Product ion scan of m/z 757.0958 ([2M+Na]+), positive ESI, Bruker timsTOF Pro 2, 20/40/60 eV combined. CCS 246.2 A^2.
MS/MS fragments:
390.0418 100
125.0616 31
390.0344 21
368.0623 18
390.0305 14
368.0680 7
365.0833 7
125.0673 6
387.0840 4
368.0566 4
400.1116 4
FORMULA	C16H14FNO6S
SMILES	CN(c1ccc(F)cc1)S(=O)(=O)c1cc2c(c(C(=O)O)c1)OCCO2
NAME	7-[(4-fluorophenyl)(methyl)sulfamoyl]-2,3-dihydro-1,4-benzodioxine-5-carboxylic acid
